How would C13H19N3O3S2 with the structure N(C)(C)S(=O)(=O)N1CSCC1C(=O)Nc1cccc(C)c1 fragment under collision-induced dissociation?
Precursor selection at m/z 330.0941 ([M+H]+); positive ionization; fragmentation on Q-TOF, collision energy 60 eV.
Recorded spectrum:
- STRONG (over 30%): 88.0219 [C3H6NS+]; 91.0548 [C7H7+]; 106.0658 [C7H8N+]; 108.0120 [C2H6NO2S+]; 120.0816 [C8H10N+]
- MEDIUM (5 to 30%): 77.0392 [C6H5+]; 79.0546 [C6H7+]; 86.0063 [C3H4NS+]
Ion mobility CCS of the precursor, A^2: 174.2
